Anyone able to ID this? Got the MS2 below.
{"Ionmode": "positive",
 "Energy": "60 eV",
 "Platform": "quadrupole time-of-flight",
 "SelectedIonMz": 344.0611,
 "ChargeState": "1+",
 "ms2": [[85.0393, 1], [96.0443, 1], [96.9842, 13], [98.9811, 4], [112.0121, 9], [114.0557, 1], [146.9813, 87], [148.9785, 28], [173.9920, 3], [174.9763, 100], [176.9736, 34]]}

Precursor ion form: [M+H]+. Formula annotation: C14H12ClF2N3O3. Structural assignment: Cc1nnc(C2CN(C(=O)c3cc(F)c(Cl)cc3F)CCO2)o1.
